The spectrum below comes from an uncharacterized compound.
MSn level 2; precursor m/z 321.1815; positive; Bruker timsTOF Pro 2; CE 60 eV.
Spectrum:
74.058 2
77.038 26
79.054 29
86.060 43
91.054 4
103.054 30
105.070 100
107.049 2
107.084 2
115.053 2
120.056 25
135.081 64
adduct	[M+H]+
formula	C17H24N2O4
smiles	COc1ccccc1C(C)CC(=O)N1CCOCC1CC(N)=O
